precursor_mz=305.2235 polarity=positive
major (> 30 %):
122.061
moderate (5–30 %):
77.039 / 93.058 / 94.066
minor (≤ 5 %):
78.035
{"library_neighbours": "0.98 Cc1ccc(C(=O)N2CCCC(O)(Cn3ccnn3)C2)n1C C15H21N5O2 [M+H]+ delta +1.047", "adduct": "[M+H]+", "formula": "C18H28N2O2", "fragments": "122.061 C7H8NO+; 94.066 C6H8N+; 77.039 C6H5+", "smiles": "Cc1ccn(C)c1C(=O)N1CCCC1C1CCCCC1(C)O", "instrument": "Bruker timsTOF Pro 2", "collision_energy": "60 eV", "ccs": "171.4"}
